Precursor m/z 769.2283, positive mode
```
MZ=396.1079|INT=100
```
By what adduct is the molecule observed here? [2M+Na]+. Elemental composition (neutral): C19H20ClN3O3. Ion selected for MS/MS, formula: C38H40Cl2N6NaO6+. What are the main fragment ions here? 396.1079 C19H20ClN3NaO3+. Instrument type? Bruker timsTOF Pro 2. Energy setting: 20 eV. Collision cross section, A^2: 272.7.
